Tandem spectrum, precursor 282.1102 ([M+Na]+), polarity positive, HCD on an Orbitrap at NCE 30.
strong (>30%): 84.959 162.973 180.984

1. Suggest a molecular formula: C15H17NO3
